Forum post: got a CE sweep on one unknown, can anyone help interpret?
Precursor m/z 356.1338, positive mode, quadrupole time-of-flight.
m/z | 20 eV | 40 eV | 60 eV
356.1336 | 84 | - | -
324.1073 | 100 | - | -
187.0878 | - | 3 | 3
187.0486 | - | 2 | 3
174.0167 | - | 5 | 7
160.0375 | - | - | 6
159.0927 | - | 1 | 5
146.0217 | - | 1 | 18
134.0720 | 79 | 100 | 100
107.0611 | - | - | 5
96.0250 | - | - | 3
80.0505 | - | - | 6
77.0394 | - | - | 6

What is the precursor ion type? [M+H]+. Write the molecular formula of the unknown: C15H16F3N5O2. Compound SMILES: COCc1nc2n(n1)CC(NC(=O)c1cccnc1C(F)(F)F)CC2.
